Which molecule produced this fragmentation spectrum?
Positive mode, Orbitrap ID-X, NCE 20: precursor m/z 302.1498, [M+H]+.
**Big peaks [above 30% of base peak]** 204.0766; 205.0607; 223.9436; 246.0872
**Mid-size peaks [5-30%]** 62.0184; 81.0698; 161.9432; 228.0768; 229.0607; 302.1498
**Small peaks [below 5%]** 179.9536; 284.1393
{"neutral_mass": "301.1426", "precursor_ion": "C16H20N3O3+", "fragments": "284.1393 C16H18N3O2+; 246.0872 C12H12N3O3+; 229.0607 C12H9N2O3+; 228.0768 C12H10N3O2+; 204.0766 C10H10N3O2+; 81.0698 C6H9+", "neutral_losses": "H2O (water) to 284.1393", "formula": "C16H19N3O3", "rdbe": "9", "groups": "amide, phenol, benzene ring, pyrazole", "smiles": "CC1(C)CC(NC(=O)c2cc(-c3ccccc3O)n[nH]2)CO1"}
